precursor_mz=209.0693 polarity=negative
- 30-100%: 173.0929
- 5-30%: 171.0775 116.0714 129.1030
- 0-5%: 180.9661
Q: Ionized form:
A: [M+Cl]-
Q: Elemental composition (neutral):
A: C7H14N2O3
Q: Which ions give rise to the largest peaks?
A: 173.0929 C7H13N2O3-, 129.1030 C6H13N2O-, 116.0714 C5H10NO2-
Q: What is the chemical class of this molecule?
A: Organic acids and derivatives > Carboxylic acids and derivatives > Amino acids, peptides, and analogues
Q: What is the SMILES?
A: NCC(=O)NC(C(=O)O)C(C)C
Q: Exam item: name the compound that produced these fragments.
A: Glycyl-L-valine
Q: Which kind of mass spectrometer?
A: Orbitrap ID-X
Q: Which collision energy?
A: NCE 20
